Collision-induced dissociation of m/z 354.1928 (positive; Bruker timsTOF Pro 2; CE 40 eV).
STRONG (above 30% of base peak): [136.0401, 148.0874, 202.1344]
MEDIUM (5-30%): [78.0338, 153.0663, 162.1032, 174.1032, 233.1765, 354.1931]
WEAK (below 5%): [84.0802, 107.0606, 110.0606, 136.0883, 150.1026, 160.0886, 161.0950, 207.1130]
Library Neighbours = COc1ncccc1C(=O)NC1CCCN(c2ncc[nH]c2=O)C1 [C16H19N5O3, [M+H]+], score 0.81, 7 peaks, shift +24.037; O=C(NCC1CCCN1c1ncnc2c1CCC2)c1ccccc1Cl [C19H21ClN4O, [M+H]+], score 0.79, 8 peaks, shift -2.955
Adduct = [M+H]+
Candidate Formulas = C19H23N5O2 (+1.0 ppm), C11H24F5N5O2 (+1.4 ppm), C15H28FNO7 (+1.5 ppm), C12H28FN7S2 (+6.7 ppm), C16H24F5N3 (-10.0 ppm); 34 CHNOPSFCl formulas within 10 ppm
Formula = C19H23N5O2
Rdbe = 11
Smiles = COc1ccncc1C(=O)NCC1CCCN1c1ncnc2c1CCC2
